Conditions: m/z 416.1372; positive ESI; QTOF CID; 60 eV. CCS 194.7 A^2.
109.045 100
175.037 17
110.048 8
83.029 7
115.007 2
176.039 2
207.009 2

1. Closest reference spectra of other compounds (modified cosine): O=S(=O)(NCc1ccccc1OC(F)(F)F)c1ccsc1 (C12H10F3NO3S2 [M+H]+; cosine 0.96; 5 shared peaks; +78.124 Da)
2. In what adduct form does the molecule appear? [M+H]+
3. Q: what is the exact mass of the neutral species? 415.1290
4. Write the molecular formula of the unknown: C17H20F3N5O2S
5. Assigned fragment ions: 175.037 C8H6F3O+
6. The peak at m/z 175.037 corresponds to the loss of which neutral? C9H15N5OS
7. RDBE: 9
8. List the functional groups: amide; thioether; benzene ring; trifluoromethyl
9. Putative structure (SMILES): O=C(CSc1nnnn1C1CCCCC1)NCc1ccccc1OC(F)(F)F
